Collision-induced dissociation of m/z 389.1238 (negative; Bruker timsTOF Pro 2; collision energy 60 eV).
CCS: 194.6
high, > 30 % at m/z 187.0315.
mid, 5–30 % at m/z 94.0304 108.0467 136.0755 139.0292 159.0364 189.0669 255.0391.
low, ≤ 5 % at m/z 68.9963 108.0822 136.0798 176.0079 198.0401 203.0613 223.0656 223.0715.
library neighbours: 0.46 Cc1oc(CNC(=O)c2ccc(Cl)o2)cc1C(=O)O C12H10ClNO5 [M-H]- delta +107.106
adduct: [M-H]-
candidate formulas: C16H18F4N4O3 (-1.1 ppm), C14H23N4O7P (+1.6 ppm), C19H17F3N4O2 (+1.8 ppm), C9H15F5N10O2 (+2.9 ppm), C14H28Cl2N2O6 (-3.5 ppm); 146 CHNOPSFCl formulas within 10 ppm
formula: C19H17F3N4O2
precursor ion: C19H16F3N4O2-
groups: amide, benzene ring, pyridine, pyrazole, trifluoromethyl
smiles: CC(C)c1cc(C(=O)Nc2cnn(-c3ccccc3)c2C(F)(F)F)cc(O)n1
name: 2-hydroxy-N-[1-phenyl-5-(trifluoromethyl)-1H-pyrazol-4-yl]-6-(propan-2-yl)pyridine-4-carboxamide
